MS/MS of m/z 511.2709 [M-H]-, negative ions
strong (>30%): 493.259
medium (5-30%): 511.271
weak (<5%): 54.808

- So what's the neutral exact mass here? 512.2774
- Formula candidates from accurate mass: C30H40O7 (+1.5 ppm), C24H41F4N2O3P (-1.8 ppm), C15H39ClF2N10O5 (+4.0 ppm); 95 CHNOPSFCl formulas within 5 ppm
- Identify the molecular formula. C30H40O7
- How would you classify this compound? Prenol lipids
- Biosynthetic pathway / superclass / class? Terpenoids > Triterpenoids
- Name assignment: Ganoderenic Acid D
- In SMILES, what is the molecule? CC(=CC(=O)CC(C)C(=O)O)C1CC(=O)C2(C)C3=C(C(=O)CC12C)C1(C)CCC(=O)C(C)(C)C1CC3O
- Associated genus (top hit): Ganoderma
- MS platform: Orbitrap ID-X
- Collision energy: NCE 20
